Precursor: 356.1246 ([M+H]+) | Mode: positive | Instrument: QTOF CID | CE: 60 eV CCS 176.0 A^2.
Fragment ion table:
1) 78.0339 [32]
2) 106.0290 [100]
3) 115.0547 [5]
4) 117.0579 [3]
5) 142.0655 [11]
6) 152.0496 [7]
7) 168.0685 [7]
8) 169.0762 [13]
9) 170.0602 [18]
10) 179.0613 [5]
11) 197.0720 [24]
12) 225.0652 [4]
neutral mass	355.1168
precursor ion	C18H18N3O5+
fragments	197.0720 C12H9N2O+, 170.0602 C11H8NO+, 169.0762 C11H9N2+, 168.0685 C11H8N2+, 152.0496 C11H6N+, 142.0655 C10H8N+, 106.0290 C6H4NO+, 78.0339 C5H4N+
formula	C18H17N3O5
rdbe	12
groups	carboxylic acid, amide, benzene ring, pyridine, morpholine
smiles	O=C(Nc1cccc(C(=O)N2CCOC(C(=O)O)C2)c1)c1cccnc1
name	4-[3-(pyridine-3-amido)benzoyl]morpholine-2-carboxylic acid
